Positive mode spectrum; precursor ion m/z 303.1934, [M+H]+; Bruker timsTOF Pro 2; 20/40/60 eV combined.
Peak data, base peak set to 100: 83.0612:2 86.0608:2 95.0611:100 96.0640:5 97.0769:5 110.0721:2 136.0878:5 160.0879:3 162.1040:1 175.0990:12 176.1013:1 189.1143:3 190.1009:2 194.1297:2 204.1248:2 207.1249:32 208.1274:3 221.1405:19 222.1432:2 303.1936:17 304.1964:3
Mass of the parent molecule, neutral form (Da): 302.1855
What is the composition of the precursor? C15H23N6O+
Major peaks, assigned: 221.1405 C11H17N4O+, 207.1249 C10H15N4O+, 175.0990 C9H11N4+, 160.0879 C9H10N3+, 136.0878 C7H10N3+, 97.0769 C5H9N2+, 95.0611 C5H7N2+
Which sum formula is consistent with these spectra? C15H22N6O
Inferred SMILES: n1cc(CN2CC(OC)CC2c2nc(C3CC3)n[nH]2)n(C)c1
